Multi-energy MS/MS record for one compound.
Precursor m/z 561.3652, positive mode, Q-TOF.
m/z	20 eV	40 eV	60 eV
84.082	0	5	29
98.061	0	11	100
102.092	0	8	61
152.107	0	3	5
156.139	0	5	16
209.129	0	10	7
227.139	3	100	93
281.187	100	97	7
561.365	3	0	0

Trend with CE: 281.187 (C15H25N2O3+) dominant early, 98.061 (C5H8NO+) dominant late.
adduct	[2M+H]+
fragments	281.187 C15H25N2O3+; 227.139 C11H19N2O3+; 209.129 C11H17N2O2+; 156.139 C9H18NO+; 102.092 C5H12NO+; 98.061 C5H8NO+; 84.082 C5H10N+
formula	C15H24N2O3
smiles	O=C1CCCC(C(=O)N2CCC(OCC3CC3)CC2)N1
